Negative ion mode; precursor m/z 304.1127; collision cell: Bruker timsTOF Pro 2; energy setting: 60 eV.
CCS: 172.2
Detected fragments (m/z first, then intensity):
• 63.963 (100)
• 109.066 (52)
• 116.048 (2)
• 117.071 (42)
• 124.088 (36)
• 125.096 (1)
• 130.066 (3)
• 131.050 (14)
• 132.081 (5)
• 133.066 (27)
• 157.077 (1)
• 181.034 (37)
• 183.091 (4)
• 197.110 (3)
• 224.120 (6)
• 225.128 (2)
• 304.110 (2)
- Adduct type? [M-H]-
- Write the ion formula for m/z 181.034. C9H9O2S-
- Identify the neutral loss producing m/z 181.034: C6H9N3
- So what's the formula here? C15H19N3O2S
- Number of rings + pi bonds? 8
- What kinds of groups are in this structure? aniline nitrogen; sulfonamide; benzene ring; pyrazole
- Putative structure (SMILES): Cc1nn(C)c(NS(=O)(=O)c2ccc3c(c2)CCC3)c1C
